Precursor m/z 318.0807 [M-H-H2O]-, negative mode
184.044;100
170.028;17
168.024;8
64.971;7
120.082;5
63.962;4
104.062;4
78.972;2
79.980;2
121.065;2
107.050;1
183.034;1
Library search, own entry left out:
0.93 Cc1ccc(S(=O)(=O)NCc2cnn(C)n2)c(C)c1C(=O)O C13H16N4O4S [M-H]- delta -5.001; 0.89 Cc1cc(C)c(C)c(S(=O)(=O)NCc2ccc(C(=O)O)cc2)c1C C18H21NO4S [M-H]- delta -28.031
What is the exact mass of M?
337.0984
Formula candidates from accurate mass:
C16H19NO5S (+0.4 ppm), C13H17F2NO7 (+3.7 ppm), C10H21F2NO7S (-6.3 ppm), C8H15F4N5O5 (-7.1 ppm); 72 CHNOPSFCl formulas within 10 ppm
Molecular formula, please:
C16H19NO5S
Formula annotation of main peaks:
184.044 C8H10NO2S-, 168.024 C8H8O2S-, 120.082 C8H10N-, 64.971 HO2S-, 63.962 O2S-
Identify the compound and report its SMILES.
CS(=O)(=O)Cc1ccccc1CNC(=O)C1(C(=O)O)CC=CC1
Instrument:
Bruker timsTOF Pro 2
Which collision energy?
40 eV
CCS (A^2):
172.3
